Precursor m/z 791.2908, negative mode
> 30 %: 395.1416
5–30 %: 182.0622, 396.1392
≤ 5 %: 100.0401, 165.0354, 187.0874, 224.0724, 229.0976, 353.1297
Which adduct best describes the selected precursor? [2M-H]-
Identify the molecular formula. C22H21FN2O4
Proposed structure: C1=Cc2ccccc2C(CC(=O)NC(CC(=O)O)c2ccc(F)cc2)N1C(C)=O
Which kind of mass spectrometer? Bruker timsTOF Pro 2
CE: stepped 20/40/60 eV
CCS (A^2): 266.0
